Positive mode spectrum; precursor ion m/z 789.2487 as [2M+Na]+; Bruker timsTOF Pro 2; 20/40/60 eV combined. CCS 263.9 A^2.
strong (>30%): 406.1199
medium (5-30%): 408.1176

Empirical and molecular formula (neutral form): C20H21N3O3S. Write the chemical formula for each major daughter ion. 406.1199 C20H21N3NaO3S+. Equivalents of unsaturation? 12.
